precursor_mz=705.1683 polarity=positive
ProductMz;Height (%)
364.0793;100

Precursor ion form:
[2M+Na]+
What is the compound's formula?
C16H17F2NO3S
Precursor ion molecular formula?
C32H34F4N2NaO6S2+
Which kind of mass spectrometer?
Bruker timsTOF Pro 2
Collision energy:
20 eV
CCS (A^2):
243.9
